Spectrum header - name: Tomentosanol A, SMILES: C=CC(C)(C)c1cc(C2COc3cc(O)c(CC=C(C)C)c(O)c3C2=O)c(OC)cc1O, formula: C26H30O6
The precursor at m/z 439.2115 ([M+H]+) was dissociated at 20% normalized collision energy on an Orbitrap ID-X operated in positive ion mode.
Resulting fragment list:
strong (>30%): 205.1226 [C13H17O2+] 383.1492 [C22H23O6+]
medium (5-30%): 203.1069 [C13H15O2+] 439.2116 [C26H31O6+]
weak (<5%): 217.1227 [C14H17O2+] 361.1040 371.1489 [C21H23O6+]
